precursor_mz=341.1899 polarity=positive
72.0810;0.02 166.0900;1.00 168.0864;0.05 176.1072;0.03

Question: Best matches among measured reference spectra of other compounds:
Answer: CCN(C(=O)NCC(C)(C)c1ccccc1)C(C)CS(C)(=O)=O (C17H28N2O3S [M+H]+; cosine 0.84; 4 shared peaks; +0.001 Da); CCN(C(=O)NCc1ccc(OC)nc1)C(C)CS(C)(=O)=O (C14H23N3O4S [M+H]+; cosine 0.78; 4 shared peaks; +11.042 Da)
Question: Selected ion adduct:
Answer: [M+H]+
Question: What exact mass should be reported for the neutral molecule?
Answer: 340.1821
Question: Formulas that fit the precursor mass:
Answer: C17H28N2O3S (+1.6 ppm), C20H24F4 (+3.6 ppm), C15H25FN6S (-5.6 ppm); 40 CHNOPSFCl formulas within 10 ppm
Question: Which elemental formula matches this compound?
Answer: C17H28N2O3S
Question: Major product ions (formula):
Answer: 176.1072 C11H14NO+; 166.0900 C6H16NO2S+
Question: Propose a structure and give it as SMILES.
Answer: CCN(C(=O)NCCc1ccc(C)cc1C)C(C)CS(C)(=O)=O
Question: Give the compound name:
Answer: 1-[2-(2,4-dimethylphenyl)ethyl]-3-ethyl-3-(1-methanesulfonylpropan-2-yl)urea
Question: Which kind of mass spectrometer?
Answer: Bruker timsTOF Pro 2
Question: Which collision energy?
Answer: 20 eV
Question: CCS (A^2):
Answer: 177.0
